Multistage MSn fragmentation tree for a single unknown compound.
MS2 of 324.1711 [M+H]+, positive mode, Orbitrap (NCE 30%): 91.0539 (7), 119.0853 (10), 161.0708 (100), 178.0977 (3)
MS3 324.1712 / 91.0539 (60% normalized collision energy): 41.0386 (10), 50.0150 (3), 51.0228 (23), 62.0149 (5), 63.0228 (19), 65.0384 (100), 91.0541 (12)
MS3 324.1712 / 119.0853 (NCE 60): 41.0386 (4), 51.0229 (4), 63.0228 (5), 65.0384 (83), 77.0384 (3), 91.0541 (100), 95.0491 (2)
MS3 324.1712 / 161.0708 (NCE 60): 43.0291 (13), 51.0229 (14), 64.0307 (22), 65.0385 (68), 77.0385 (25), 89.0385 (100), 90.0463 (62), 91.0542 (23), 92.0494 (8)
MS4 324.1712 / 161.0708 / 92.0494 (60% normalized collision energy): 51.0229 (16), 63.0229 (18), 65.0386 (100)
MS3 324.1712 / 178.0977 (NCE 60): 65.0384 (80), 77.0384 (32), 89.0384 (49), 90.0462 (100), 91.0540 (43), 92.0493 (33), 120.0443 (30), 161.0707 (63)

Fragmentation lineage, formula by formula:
C19H22N3O2+, minus C12H15N3O2 gives C7H7+
C19H22N3O2+, minus C10H11N3O2 gives C9H11+
C19H22N3O2+, minus C10H13NO gives C9H9N2O+
C19H22N3O2+, minus C10H10O gives C9H12N3O+
Formula: C19H21N3O2
Smiles: CCC(C(=O)NCc1cc(-c2ccco2)n(C)n1)c1ccccc1
